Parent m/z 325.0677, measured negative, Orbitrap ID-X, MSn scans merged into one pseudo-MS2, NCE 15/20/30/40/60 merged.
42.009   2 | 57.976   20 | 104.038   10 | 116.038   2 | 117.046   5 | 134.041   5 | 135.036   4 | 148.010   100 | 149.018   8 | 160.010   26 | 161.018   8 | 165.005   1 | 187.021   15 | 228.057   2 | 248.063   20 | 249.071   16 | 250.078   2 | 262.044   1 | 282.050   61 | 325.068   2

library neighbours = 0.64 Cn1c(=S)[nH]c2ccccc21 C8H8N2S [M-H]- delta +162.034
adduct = [M-H]-
candidate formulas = C15H11FN6S (-0.1 ppm), C14H18N2O3S2 (-2.8 ppm), C17H12ClFN4 (+4.7 ppm); 40 CHNOPSFCl formulas within 5 ppm
formula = C15H11FN6S
fragments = 161.018 C8H5N2S-; 149.018 C7H5N2S-; 117.046 C7H5N2-
groups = thioether; benzene ring; imidazole; aryl fluoride
smiles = Fc1ccc(-n2nnnc2CSc2nc3ccccc3[nH]2)cc1
